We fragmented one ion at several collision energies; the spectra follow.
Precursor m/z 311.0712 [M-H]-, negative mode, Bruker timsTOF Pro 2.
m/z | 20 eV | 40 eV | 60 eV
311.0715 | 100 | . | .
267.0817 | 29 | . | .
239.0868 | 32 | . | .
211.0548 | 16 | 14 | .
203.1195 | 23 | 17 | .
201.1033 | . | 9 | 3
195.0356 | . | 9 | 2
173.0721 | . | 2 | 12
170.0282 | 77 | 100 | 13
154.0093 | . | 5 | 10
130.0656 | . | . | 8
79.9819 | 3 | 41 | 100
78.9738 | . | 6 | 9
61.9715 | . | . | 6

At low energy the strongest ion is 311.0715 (C13H15N2O5S-), but at high energy 79.9819 (H2NO2S-) outgrows it.
formula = C13H16N2O5S
smiles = c1(C(=O)N2CCCC2C(=O)O)ccc(S(N)(=O)=O)c(C)c1
